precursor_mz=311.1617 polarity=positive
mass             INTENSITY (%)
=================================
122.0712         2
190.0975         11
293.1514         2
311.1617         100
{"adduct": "[M+H]+", "neutral_mass": "310.1542", "formula": "C16H18N6O", "precursor_ion": "C16H19N6O+", "fragments": "190.0975 C10H12N3O+", "groups": "amide, piperazine, pyrimidine", "smiles": "O=C(c1cc(C2CC2)ncn1)N1CCN(c2ncccn2)CC1", "instrument": "Orbitrap ID-X", "collision_energy": "NCE 15"}
